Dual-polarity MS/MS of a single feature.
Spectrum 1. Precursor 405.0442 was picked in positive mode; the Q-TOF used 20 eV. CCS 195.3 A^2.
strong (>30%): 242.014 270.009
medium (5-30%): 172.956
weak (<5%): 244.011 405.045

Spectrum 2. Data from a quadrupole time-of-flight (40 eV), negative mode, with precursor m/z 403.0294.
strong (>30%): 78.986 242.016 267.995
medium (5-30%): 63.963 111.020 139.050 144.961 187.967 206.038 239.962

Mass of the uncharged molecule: 404.0369 from 405.0442 as [M+H]+, 404.0367 from 403.0294 as [M-H]-.
Provide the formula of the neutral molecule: C16H18Cl2N2O4S
What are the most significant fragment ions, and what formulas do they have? from the [M-H]- precursor, 267.995 C12H8Cl2NO2-, 242.016 C11H10Cl2NO-, 239.962 C10H4Cl2NO2-, 206.038 C11H9ClNO-, 78.986 CH3O2S-
Putative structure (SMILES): O=C(NC1CCS(=O)(=O)C1)C1CCCN1C(=O)c1ccc(Cl)c(Cl)c1
